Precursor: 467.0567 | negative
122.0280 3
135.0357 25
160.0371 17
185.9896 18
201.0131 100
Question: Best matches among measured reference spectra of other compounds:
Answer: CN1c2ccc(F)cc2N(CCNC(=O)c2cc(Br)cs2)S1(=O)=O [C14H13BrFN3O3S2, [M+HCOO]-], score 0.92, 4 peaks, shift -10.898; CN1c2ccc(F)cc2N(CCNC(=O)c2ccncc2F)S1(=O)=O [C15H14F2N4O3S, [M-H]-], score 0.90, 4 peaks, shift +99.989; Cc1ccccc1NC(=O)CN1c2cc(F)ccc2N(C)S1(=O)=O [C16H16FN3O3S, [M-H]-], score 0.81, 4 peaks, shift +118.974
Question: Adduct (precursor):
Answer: [M+Cl]-
Question: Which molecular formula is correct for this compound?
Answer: C17H16F4N4O3S
Question: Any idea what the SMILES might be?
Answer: CN1c2ccc(F)cc2N(CCNC(=O)Nc2ccccc2C(F)(F)F)S1(=O)=O
Question: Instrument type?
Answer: Orbitrap ID-X
Question: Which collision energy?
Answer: NCE 60
